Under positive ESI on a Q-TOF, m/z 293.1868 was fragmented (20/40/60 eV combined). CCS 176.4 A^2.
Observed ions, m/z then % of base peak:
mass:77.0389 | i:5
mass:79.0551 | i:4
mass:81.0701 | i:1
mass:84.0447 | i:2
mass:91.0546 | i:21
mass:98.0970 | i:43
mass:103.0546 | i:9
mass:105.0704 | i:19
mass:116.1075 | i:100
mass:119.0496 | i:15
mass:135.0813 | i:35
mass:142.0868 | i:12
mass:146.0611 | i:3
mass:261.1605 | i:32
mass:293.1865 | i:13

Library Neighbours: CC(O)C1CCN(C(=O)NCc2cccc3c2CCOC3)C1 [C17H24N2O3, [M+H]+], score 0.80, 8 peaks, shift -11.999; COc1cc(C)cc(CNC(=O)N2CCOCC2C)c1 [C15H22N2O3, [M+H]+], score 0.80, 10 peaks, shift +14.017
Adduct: [M+H]+
Neutral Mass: 292.1787
Formula: C16H24N2O3
Groups: methoxy, urea, benzene ring, morpholine
Smiles: COCc1ccc(CNC(=O)N2CC(C)OC(C)C2)cc1
